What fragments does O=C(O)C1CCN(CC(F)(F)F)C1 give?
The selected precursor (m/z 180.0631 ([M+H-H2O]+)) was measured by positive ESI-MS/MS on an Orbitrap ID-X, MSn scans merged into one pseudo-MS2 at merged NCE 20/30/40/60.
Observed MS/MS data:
150.052 1.00; 162.052 0.39; 80.049 0.38; 180.063 0.24; 67.041 0.16; 93.057 0.16; 152.068 0.16; 118.001 0.11; 86.003 0.10; 110.021 0.08; 88.000 0.08; 110.040 0.06
